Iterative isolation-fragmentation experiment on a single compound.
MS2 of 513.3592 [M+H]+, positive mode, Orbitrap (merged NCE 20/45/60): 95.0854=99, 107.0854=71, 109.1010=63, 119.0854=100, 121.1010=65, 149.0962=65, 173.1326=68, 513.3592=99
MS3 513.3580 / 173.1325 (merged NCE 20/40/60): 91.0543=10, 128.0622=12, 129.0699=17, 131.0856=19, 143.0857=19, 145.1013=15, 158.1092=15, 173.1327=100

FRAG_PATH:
C32H49O5+, minus C19H32O5 gives C13H17+
{"formula": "C32H48O5", "smiles": "CC(=O)OC1CCC2(C)C(CCC3(C)C2C(=O)C=C2C4C(C)C(C)CCC4(C)CCC23C)C1(C)C(=O)O", "name": "AKBA", "main_genus": "Boswellia"}
